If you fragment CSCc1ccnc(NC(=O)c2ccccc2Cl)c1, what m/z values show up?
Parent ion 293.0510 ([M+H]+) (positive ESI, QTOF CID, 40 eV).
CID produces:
>30%: [138.9954]
5-30%: [111.0007 138.0381 [C7H8NS+] 228.0459]
<5%: [109.0533 111.0274 123.0146 [C6H5NS+] 246.0566 [C13H11ClN2O+]]
